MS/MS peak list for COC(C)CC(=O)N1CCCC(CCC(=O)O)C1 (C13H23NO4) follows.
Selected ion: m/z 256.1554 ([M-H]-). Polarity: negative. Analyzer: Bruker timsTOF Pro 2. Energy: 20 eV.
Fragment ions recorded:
156.103; 100 (C8H14NO2-) | 180.139; 7 (C11H18NO-) | 224.129; 47 (C12H18NO3-) | 256.155; 53 (C13H22NO4-).
CCS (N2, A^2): 172.3
